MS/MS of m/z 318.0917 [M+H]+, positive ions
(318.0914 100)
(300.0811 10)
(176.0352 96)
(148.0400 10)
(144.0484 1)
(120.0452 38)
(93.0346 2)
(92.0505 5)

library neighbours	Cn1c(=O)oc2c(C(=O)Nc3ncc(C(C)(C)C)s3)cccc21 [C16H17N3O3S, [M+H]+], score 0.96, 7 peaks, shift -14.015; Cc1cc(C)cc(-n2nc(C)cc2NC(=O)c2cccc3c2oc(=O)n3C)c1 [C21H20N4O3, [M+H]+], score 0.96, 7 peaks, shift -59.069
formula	C15H15N3O3S
groups	amide; benzene ring; thiazole
name	3-methyl-2-oxo-N-(4-propyl-1,3-thiazol-2-yl)-2,3-dihydro-1,3-benzoxazole-7-carboxamide
smiles	CCCc1csc(NC(=O)c2cccc3c2oc(=O)n3C)n1
instrument	Bruker timsTOF Pro 2
collision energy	stepped 20/40/60 eV
ccs	174.4
